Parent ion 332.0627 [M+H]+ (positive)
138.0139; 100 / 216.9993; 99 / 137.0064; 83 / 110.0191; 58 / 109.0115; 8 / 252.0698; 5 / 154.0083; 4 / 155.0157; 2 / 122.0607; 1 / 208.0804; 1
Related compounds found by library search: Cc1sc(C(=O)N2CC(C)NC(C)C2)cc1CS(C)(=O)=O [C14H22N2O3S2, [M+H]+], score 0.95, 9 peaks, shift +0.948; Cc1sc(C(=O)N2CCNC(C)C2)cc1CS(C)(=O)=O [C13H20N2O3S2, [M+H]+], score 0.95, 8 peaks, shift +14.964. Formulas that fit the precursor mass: C13H17NO5S2 (+1.8 ppm), C12H20Cl2FNO2S (-6.5 ppm), C19H10FN3S (-7.6 ppm); 87 CHNOPSFCl formulas within 10 ppm. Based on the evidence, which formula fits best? C13H17NO5S2. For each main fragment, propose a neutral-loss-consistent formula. 252.0698 C12H14NO3S+, 216.9993 C8H9O3S2+, 138.0139 C7H6OS+, 137.0064 C7H5OS+, 110.0191 C6H6S+, 109.0115 C6H5S+. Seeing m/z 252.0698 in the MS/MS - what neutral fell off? CH4O2S. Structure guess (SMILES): Cc1sc(C(=O)N2CCCC2C(=O)O)cc1CS(C)(=O)=O. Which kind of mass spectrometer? Bruker timsTOF Pro 2. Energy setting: 40 eV. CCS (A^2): 174.2.
